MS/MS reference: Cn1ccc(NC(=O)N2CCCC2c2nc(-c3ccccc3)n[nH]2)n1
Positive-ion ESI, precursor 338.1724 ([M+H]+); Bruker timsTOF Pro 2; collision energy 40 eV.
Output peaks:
> 30 %: [124.051 [C5H6N3O+], 146.072 [C8H8N3+], 198.104 [C12H12N3+]]
5–30 %: [196.088 [C12H10N3+], 215.130 [C12H15N4+], 241.109 [C13H13N4O+]]
≤ 5 %: [70.066 [C4H8N+], 96.056 [C4H6N3+], 98.072 [C4H8N3+], 104.050, 184.088 [C11H10N3+], 185.095]
Collision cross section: 179.8
